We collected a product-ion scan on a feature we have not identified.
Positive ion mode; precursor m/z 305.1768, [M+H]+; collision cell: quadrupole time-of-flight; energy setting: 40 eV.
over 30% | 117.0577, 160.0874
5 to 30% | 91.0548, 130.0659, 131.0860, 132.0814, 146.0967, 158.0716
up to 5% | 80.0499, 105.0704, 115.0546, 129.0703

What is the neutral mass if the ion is [M+H]+? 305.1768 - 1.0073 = 304.1695 Da.
Against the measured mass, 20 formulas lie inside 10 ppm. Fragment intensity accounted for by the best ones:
C16H21FN4O -1.4 ppm, 100%
C19H20N4 +2.4 ppm, 100%
C16H24N4S -8.7 ppm, 100%
Result: C19H20N4 (+2.4 ppm, RDBE 12). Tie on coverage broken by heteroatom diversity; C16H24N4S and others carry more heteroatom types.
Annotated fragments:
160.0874 C9H10N3+, loss of C10H11N
158.0716 C9H8N3+, loss of C10H13N
132.0814 C9H10N+, loss of C10H11N3
131.0860 C10H11+, loss of C9H10N4
117.0577 C8H7N+, loss of C11H14N3
Parts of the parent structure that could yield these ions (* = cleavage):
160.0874 *Cc1c[nH]nc1-c1cccnc1
158.0716 *Cc1c[nH]nc1-c1cccnc1
131.0860 *C1CCc2ccccc2C1
Compound: c1cncc(-c2n[nH]cc2CNC2CCc3ccccc3C2)c1; Formula: C19H20N4
A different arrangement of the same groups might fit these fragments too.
